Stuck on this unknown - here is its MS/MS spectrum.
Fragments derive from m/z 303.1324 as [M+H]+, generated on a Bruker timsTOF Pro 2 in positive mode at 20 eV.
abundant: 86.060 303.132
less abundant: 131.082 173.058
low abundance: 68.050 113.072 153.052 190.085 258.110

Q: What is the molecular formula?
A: C14H17F3N2O2
Q: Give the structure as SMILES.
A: CC(NC(=O)C1CC(O)CN1)c1cccc(C(F)(F)F)c1
